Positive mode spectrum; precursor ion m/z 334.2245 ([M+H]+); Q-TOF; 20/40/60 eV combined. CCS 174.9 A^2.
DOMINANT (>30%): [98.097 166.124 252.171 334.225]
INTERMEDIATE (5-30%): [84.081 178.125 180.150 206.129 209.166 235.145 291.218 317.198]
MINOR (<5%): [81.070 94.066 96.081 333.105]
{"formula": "C17H27N5O2", "smiles": "Cc1cnn(CC2CCCCN2C(=O)C2CCCN(C(N)=O)C2)c1"}
